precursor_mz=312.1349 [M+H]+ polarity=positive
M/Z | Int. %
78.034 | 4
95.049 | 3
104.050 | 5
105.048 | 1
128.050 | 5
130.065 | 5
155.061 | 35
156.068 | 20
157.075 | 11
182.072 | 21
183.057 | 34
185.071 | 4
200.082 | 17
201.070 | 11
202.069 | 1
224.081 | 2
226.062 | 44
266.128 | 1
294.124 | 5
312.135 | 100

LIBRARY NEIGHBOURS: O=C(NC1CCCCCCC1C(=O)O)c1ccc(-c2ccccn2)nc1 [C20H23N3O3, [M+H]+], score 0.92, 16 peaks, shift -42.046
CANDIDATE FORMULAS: C14H18FN3O4 (-1.6 ppm), C17H17N3O3 (+2.0 ppm), C9H18F5N3O3 (+2.5 ppm), C9H21N5O5S (+4.1 ppm), C12H26ClN3S2 (+6.3 ppm); 37 CHNOPSFCl formulas within 10 ppm
FORMULA: C17H17N3O3
SMILES: O=C(NC1CCCC1C(=O)O)c1ccc(-c2ccccn2)nc1
INSTRUMENT: Bruker timsTOF Pro 2
COLLISION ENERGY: 20/40/60 eV combined
CCS: 176.3
